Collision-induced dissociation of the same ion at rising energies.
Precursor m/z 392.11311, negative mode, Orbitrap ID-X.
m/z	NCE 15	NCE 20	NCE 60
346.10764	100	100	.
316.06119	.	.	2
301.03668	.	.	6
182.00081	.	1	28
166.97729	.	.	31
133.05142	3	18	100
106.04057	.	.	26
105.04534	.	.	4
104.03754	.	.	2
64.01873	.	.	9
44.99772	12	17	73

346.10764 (C16H17ClN5O2-) dominates at low energy and 133.05142 (C6H5N4-) at high energy.
Determine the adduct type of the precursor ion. [M+HCOO]-
Assigned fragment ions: 346.10764 C16H17ClN5O2-, 182.00081 C8H5ClNO2-, 133.05142 C6H5N4-
Deduce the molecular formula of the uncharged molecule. C16H18ClN5O2
Annotation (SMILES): CCOc1c(Cl)cc(CNc2ccc3nc(C)nn3n2)cc1OC
